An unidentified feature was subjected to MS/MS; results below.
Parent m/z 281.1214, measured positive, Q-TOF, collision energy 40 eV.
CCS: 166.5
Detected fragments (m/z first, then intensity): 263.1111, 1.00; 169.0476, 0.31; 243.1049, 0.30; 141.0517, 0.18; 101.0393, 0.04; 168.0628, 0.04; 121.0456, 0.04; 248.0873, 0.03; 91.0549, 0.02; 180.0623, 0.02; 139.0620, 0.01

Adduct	[M+H]+
Formula	C13H14F2N4O
Smiles	Cc1nc(NC(=O)c2ccc(C(C)(F)F)cc2)nn1C
